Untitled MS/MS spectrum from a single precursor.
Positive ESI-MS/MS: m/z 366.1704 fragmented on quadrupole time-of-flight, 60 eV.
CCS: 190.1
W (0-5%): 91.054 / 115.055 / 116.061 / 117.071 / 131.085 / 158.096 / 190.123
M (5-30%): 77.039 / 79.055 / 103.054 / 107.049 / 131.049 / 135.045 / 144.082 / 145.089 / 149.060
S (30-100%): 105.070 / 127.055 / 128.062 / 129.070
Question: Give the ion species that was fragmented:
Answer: [M+H]+
Question: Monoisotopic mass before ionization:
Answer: 365.1627
Question: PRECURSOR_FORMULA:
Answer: C22H24NO4+
Question: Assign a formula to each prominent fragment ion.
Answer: 129.070 C10H9+, 128.062 C10H8+, 105.070 C8H9+
Question: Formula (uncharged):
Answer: C22H23NO4
Question: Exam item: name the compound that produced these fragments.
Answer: 4-(3-{2,3-dihydrospiro[indene-1,2'-morpholin]-4'-yl}-3-oxopropyl)benzoic acid
Question: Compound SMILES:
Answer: O=C(O)c1ccc(CCC(=O)N2CCOC3(CCc4ccccc43)C2)cc1
